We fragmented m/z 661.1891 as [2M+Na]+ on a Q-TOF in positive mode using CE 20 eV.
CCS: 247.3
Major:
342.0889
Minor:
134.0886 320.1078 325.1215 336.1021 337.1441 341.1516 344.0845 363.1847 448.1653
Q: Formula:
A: C15H17N3O3S
Q: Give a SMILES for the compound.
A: c1cc(SC)cc(C(=O)N2CCOCC2c2ncon2)c1C
